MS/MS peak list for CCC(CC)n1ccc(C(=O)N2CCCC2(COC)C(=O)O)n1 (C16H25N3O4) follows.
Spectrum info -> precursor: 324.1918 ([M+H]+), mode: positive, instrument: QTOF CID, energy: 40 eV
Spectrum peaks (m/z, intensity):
m/z,intensity,ion
82.0651,0.037,C5H8N+
95.0242,1.000,C4H3N2O+
114.0918,0.135,C6H12NO+
128.0711,0.030,C6H10NO2+
165.1028,0.340,C9H13N2O+
222.0883,0.213,C10H12N3O3+
292.1670,0.100,C15H22N3O3+
